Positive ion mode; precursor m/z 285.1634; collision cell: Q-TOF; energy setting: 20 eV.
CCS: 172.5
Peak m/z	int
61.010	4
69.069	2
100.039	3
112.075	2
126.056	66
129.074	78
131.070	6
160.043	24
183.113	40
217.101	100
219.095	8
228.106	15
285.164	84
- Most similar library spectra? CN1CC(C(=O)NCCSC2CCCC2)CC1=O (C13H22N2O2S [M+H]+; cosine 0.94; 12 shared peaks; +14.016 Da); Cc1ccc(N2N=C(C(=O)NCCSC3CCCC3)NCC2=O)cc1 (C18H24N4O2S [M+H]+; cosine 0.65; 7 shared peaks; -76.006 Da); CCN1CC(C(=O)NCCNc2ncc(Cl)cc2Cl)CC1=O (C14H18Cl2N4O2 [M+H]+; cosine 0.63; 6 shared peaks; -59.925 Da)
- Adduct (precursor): [M+H]+
- Formula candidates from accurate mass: C14H21F5 (-0.8 ppm), C14H24N2O2S (+1.0 ppm), C11H23ClF2N4 (-6.4 ppm), C16H25ClO2 (+6.4 ppm), C14H21FN2O3 (+8.8 ppm); 21 CHNOPSFCl formulas within 10 ppm
- What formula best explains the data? C14H24N2O2S
- In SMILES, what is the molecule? N1(CC)CC(C(=O)NCCSC2CCCC2)CC1=O
